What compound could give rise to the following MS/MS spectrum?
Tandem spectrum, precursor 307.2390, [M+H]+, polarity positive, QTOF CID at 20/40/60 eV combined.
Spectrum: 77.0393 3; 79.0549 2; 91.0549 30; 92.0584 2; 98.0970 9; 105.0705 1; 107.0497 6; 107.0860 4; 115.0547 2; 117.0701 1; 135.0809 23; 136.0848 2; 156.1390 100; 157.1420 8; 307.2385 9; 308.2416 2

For [M+H]+ the neutral molecule weighs 307.2390 - 1.0073 = 306.2317.
Tolerance 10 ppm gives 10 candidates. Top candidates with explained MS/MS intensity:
C15H31FN2O3 -0.5 ppm, 58%
C18H30N2O2 +3.3 ppm, 93%
C15H34N2O2S -7.8 ppm, 57%
C11H27FN8O +8.3 ppm, 56%
C23H30 -9.9 ppm, 22%
The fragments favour C18H30N2O2 (+3.3 ppm; RDBE 5).
Taking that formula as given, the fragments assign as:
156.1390 C9H18NO+, loss of C9H13NO
135.0809 C9H11O+, loss of C9H20N2O
107.0860 C8H11+, loss of C10H20N2O2
107.0497 C7H7O+, loss of C11H24N2O
98.0970 C6H12N+, loss of C12H19NO2
91.0549 C7H7+, loss of C11H24N2O2; benzyl/tropylium
77.0393 C6H5+, loss of C12H26N2O2; phenyl
Each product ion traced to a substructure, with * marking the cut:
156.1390 *CC1CCN(CC(C)O)CC1
135.0809 *Cc1ccccc1OCC
91.0549 *Cc1ccccc1*
77.0393 *c1ccccc1*
The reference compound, CCOc1ccccc1CNCC1CCN(CC(C)O)CC1, has the formula C18H30N2O2.
